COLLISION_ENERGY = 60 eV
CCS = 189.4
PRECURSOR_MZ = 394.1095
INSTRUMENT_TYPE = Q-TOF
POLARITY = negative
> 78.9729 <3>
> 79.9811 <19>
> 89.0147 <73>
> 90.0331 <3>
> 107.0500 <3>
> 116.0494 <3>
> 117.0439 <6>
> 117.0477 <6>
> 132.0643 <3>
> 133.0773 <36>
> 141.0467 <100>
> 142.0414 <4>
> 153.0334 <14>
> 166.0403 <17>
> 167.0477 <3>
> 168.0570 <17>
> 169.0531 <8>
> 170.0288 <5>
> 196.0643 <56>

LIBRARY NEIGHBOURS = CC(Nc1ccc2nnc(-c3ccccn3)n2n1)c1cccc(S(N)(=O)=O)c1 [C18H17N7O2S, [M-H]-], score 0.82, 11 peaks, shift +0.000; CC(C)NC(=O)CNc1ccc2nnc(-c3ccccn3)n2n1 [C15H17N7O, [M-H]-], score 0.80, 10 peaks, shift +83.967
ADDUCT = [M-H]-
CANDIDATE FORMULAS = C18H17N7O2S (+0.8 ppm), C23H14FN5O (-3.7 ppm), C13H23ClF4N3O2P (+3.9 ppm); 149 CHNOPSFCl formulas within 10 ppm
FORMULA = C18H17N7O2S
GROUPS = sulfonamide, benzene ring, pyridine
SMILES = Cc1cc(CNc2ccc3nnc(-c4ccccn4)n3n2)ccc1S(N)(=O)=O
NAME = 2-methyl-4-({[3-(pyridin-2-yl)-[1,2,4]triazolo[4,3-b]pyridazin-6-yl]amino}methyl)benzene-1-sulfonamide
